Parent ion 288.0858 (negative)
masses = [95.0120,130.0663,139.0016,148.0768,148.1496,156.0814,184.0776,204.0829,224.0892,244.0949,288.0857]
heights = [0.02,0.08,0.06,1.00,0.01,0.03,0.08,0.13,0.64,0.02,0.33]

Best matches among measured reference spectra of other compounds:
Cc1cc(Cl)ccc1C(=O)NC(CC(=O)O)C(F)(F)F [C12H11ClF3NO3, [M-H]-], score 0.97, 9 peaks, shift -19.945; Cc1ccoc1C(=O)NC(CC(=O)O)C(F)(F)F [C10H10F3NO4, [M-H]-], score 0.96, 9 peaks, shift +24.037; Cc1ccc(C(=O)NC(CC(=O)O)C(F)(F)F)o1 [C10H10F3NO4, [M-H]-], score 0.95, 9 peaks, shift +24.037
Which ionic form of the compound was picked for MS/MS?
[M-H]-
Neutral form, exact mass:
289.0926
What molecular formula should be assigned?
C13H14F3NO3
Annotate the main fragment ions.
224.0892 C12H12F2NO-; 204.0829 C12H11FNO-; 148.0768 C9H10NO-
Give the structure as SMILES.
Cc1ccc(C)c(C(=O)NC(CC(=O)O)C(F)(F)F)c1
MS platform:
Bruker timsTOF Pro 2
CE:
stepped 20/40/60 eV
Collision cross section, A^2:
163.2
